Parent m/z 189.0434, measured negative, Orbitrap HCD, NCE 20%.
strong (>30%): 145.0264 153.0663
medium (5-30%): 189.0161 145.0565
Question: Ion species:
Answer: [M+Cl]-
Question: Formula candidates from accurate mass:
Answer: C7H10N2O2 (-1.5 ppm)
Question: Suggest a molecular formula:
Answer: C7H10N2O2
